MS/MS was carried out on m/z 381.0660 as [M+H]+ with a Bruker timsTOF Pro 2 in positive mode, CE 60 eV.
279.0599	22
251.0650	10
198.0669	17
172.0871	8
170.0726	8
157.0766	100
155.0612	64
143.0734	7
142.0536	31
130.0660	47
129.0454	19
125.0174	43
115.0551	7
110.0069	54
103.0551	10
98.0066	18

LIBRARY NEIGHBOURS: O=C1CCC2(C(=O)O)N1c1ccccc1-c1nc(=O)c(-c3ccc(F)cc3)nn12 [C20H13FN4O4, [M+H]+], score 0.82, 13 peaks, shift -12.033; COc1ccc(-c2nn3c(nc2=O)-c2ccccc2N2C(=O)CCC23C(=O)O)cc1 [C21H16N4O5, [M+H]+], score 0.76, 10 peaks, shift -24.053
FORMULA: C18H12N4O4S
FRAGMENTS: 143.0734 C10H9N+; 130.0660 C9H8N+
SMILES: O=C1CCC2(C(=O)O)N1c1ccccc1-c1nc(=O)c(-c3cccs3)nn12
